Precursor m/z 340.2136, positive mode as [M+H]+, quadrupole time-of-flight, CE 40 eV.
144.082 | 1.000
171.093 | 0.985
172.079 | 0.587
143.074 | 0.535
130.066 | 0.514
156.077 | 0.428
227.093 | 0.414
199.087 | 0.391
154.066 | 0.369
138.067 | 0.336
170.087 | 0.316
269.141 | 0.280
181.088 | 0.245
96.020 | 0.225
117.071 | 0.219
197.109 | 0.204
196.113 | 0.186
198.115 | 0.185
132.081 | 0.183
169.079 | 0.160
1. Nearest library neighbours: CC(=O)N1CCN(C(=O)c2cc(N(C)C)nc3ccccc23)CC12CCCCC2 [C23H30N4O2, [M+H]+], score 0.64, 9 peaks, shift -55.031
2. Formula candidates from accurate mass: C11H27ClFN9 (+0.4 ppm), C19H25N5O (+1.2 ppm), C11H26FN7O4 (+9.7 ppm); 23 CHNOPSFCl formulas within 10 ppm
3. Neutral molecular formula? C19H25N5O
4. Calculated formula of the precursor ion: C19H26N5O+
5. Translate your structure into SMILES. CC(C)n1cc(C(=O)N2CCc3c(CN4CCCC4)cccc32)nn1
